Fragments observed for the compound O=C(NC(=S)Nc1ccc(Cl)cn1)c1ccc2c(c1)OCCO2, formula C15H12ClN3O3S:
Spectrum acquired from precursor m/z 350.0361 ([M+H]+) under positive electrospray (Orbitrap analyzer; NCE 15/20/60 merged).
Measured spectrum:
strong (>30%): 163.0388 [C9H7O3+]
medium (5-30%): 170.9777 [C6H4ClN2S+] 350.0354 [C15H13ClN3O3S+] 180.0656 [C9H10NO3+] 107.0123 [C6H3O2+] 130.0050
weak (<5%): 137.0594 [C8H9O2+] 214.9905 153.0542 79.0538 [C6H7+]
